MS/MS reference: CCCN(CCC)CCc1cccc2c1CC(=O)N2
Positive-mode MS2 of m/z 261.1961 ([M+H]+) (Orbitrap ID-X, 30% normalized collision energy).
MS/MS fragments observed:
Mass,abundance (%),annotation
86.0963,6,C5H12N+
114.1277,100,C7H16N+
132.0807,2,C9H10N+
160.0757,15,C10H10NO+
261.1959,10,C16H25N2O+
